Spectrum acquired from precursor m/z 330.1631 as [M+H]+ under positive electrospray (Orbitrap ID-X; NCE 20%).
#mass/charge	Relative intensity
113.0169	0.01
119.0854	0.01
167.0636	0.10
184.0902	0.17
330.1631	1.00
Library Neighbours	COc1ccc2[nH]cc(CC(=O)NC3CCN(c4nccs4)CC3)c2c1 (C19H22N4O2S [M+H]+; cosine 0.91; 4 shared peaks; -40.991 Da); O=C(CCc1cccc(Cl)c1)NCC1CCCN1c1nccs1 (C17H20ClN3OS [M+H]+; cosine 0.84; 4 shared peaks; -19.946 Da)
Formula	C18H23N3OS
Fragments	184.0902 C8H14N3S+, 167.0636 C8H11N2S+
Smiles	Cc1ccccc1CCC(=O)NC1CCN(c2nccs2)CC1
